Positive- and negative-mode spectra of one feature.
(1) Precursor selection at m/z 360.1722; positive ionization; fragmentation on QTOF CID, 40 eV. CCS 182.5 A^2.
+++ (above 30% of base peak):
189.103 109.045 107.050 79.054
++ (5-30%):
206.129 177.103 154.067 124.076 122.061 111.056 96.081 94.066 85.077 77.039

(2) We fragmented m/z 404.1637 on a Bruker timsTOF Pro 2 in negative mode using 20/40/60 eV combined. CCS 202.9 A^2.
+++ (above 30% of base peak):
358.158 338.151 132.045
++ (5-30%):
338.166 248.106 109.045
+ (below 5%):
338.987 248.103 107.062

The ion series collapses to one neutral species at 359.1649 from 360.1722 as [M+H]+; 359.1655 from 404.1637 as [M+HCOO]-.
{"formula": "C19H22FN3O3", "fragments": "from the [M+H]+ precursor, 206.129 C11H16N3O+; 189.103 C11H13N2O+; 154.067 C8H9FNO+; 109.045 C7H6F+; 79.054 C6H7+", "smiles": "O=C(Cc1ccccc1F)NCC1CC(c2nc(C3CC3)no2)CC1O"}
